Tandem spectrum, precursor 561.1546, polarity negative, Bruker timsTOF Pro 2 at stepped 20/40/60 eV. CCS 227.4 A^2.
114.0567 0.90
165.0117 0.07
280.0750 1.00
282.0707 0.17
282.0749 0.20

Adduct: [2M-H]-
Formula: C14H16ClNO3
Fragments: 280.0750 C14H15ClNO3-; 165.0117 C9H6ClO-; 114.0567 C5H8NO2-
Groups: carboxylic acid; amide; benzene ring; pyrrolidine; aryl chloride
Name: (2R)-1-[3-(4-chlorophenyl)propanoyl]pyrrolidine-2-carboxylic acid
Smiles: O=C(O)C1CCCN1C(=O)CCc1ccc(Cl)cc1
